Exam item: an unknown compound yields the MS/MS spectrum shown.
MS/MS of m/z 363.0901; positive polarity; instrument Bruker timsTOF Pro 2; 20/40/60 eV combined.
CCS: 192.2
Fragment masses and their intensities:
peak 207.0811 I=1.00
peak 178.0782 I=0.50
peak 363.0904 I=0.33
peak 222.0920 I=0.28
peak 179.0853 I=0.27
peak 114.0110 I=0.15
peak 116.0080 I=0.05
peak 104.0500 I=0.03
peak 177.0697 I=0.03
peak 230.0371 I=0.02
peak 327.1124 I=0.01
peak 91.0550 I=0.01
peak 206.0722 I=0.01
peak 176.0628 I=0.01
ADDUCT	[M+H]+
NEUTRAL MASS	362.0822
PRECURSOR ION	C21H16ClN2O2+
FORMULA	C21H15ClN2O2
RDBE	15
SMILES	O=C(NC(c1ccccc1)c1cc2ccccc2o1)c1ccncc1Cl
